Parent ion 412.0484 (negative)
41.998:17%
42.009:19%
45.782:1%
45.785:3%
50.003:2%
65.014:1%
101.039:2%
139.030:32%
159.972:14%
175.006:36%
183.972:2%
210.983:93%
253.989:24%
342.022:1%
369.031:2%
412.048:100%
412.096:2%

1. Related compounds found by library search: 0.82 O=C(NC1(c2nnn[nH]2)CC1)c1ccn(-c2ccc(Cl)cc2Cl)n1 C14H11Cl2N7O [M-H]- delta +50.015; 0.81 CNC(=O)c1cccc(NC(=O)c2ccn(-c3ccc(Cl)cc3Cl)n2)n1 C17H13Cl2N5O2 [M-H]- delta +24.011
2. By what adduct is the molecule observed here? [M-H]-
3. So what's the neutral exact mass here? 413.0559
4. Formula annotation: C18H13Cl2N7O
5. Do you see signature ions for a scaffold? 41.998 = cyanate
6. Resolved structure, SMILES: O=C(NC(c1ccccc1)c1nn[nH]n1)c1ccn(-c2ccc(Cl)cc2Cl)n1
7. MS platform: Orbitrap ID-X
8. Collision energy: merged NCE 20/30/60
